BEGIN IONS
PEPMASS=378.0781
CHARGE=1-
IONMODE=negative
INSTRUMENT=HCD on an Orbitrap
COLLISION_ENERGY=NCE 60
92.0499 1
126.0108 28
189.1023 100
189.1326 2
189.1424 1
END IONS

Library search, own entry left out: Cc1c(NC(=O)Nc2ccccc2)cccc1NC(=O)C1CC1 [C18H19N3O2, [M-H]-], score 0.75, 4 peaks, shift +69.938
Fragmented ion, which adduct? [M+Cl]-
Candidate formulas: C18H18ClN3O2 (-0.2 ppm), C11H17F4N5OS (-0.9 ppm), C16H17N5O2S (-4.7 ppm), C10H16F3N5O5 (-4.8 ppm); 32 CHNOPSFCl formulas within 5 ppm
Based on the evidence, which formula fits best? C18H18ClN3O2
Compute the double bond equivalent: 11
Structure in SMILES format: O=C(Nc1ccc(C(=O)N2CCCC2)cc1)Nc1cccc(Cl)c1
